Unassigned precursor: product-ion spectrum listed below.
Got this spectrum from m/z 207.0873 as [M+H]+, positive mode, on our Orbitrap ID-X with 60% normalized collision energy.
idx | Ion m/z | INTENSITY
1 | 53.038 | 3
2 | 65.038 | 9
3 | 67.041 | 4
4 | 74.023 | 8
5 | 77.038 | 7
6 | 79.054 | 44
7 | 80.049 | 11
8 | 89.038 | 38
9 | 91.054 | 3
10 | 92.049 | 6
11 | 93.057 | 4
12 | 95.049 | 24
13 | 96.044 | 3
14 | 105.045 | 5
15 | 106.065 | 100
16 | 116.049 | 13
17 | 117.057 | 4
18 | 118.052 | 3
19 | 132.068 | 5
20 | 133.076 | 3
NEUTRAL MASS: 206.0804
PRECURSOR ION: C9H11N4O2+
FRAGMENTS: 116.049 C8H6N+, 89.038 C7H5+, 79.054 C6H7+
FORMULA: C9H10N4O2
NAME: 4-Azido-L-phenylalanine
SMILES: [N-]=[N+]=Nc1ccc(CC(N)C(=O)O)cc1
